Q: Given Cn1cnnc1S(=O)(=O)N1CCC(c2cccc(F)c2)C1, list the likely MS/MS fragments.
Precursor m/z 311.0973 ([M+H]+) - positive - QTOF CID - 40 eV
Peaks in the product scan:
84.0560 ... 66 C3H6N3+; 109.0452 ... 100 C7H6F+; 129.0701 ... 15 C10H9+; 134.0528 ... 15 C9H7F+; 135.0604 ... 28 C9H8F+; 146.0024 ... 12 C3H4N3O2S+; 147.0604 ... 20 C10H8F+; 149.0767 ... 79 C10H10F+; 163.0290 ... 34; 164.0871 ... 18 C10H11FN+; 175.0290 ... 47; 311.0974 ... 13 C13H16FN4O2S+
